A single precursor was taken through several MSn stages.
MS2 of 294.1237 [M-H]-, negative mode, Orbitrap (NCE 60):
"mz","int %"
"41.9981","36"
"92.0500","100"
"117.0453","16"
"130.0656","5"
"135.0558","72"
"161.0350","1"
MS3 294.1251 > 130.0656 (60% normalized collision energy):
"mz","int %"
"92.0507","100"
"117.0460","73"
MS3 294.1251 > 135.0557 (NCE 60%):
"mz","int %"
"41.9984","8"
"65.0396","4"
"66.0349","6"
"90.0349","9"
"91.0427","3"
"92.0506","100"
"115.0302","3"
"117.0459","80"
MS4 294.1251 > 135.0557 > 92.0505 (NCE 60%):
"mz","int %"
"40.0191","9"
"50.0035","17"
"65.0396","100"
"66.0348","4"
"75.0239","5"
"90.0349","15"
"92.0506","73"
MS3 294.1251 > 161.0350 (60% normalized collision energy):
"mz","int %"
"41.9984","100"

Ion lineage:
C17H16N3O2- -(C8H8N2O2)-> C9H8N-
C17H16N3O2- -(C10H9NO)-> C7H7N2O- -(CHNO)-> C6H6N-
C17H16N3O2- -(C9H11N)-> C8H5N2O2-
Q: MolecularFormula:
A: C17H17N3O2
Q: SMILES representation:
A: NC(=O)c1ccc(NC(=O)N2CCc3ccccc3C2)cc1
